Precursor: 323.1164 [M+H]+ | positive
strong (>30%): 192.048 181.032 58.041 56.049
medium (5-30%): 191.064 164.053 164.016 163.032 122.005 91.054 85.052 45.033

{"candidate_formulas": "C8H21Cl2FN6O2 (+1.3 ppm), C14H18N4O3S (-2.6 ppm), C15H19N2O4P (+2.7 ppm), C10H20F2O9 (+4.9 ppm), C12H17F3N4OS (+5.0 ppm); 31 CHNOPSFCl formulas within 5 ppm", "formula": "C14H18N4O3S", "fragments": "56.049 C3H6N+; 45.033 C2H5O+", "rdbe": "8", "smiles": "COCCNC(=O)Cn1nnc2sc3c(c2c1=O)CCCC3", "name": "N-(2-methoxyethyl)-2-(4-oxo-5,6,7,8-tetrahydro[1]benzothieno[2,3-d][1,2,3]triazin-3(4H)-yl)acetamide", "instrument": "Orbitrap ID-X", "collision_energy": "NCE 60"}
